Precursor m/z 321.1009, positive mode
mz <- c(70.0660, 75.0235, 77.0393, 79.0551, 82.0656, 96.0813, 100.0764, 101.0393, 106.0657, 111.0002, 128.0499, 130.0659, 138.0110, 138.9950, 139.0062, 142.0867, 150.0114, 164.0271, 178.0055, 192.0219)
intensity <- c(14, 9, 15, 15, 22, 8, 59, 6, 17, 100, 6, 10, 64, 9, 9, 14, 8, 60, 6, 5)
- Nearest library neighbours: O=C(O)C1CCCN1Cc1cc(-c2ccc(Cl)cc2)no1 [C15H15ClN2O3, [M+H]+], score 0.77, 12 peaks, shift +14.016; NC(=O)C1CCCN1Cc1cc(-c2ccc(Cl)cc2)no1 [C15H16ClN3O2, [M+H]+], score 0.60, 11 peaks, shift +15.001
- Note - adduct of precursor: [M+H]+
- Formula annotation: C16H17ClN2O3
- Can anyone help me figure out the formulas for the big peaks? 164.0271 C9H7ClN+; 111.0002 C6H4Cl+; 100.0764 C5H10NO+
- From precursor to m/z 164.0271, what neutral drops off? C7H11NO3
- Proposed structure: O=C(O)CC1CCCN1Cc1cc(-c2ccc(Cl)cc2)no1
- Instrument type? Bruker timsTOF Pro 2
- Which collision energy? 60 eV
- CCS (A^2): 178.9
